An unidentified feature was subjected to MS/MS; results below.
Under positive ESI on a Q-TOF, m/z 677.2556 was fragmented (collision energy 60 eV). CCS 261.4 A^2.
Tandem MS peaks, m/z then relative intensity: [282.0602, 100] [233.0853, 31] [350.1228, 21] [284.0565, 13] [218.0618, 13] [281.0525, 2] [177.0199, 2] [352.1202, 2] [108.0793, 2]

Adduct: [2M+Na]+
Neutral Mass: 327.1327
Precursor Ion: C32H50N2NaO4S4+
Formula: C16H25NO2S2
Groups: amide, thiophene
Smiles: CC(C)(C)C(NC(=O)CS(=O)C1CCCC1)c1cccs1
Name: 2-(cyclopentanesulfinyl)-N-[2,2-dimethyl-1-(thiophen-2-yl)propyl]acetamide
